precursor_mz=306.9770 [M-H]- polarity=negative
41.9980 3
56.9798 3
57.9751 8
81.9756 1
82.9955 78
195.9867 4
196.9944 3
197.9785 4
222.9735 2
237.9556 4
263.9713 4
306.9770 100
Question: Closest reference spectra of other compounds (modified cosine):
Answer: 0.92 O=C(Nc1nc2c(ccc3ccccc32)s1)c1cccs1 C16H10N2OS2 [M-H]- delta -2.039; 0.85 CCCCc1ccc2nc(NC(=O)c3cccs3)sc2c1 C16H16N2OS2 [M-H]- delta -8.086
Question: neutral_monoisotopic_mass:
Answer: 307.9845
Question: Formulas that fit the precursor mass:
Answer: C13H9ClN2OS2 (-0.7 ppm), C8H9ClF4N2S2 (+3.6 ppm), C9H9Cl2F3O4 (+4.1 ppm); 40 CHNOPSFCl formulas within 5 ppm
Question: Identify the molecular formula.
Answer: C13H9ClN2OS2
Question: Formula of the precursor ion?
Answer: C13H8ClN2OS2-
Question: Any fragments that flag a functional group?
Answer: 41.9980 = cyanate
Question: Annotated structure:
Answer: c1ccc(C(=O)Nc2nc3c(C)cc(Cl)cc3s2)s1
Question: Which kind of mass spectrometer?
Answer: Orbitrap ID-X, MSn scans merged into one pseudo-MS2
Question: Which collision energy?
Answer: NCE 20/40/45/60 merged
